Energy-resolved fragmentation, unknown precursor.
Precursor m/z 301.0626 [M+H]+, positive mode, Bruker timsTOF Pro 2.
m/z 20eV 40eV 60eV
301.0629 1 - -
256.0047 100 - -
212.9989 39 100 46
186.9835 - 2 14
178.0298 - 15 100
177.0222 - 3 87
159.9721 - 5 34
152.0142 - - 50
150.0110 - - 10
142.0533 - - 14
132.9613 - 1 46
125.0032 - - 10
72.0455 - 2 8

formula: C12H14Cl2N4O
smiles: C(C)(NC(=O)N(C)C)c1nc2cc(Cl)c(Cl)cc2[nH]1
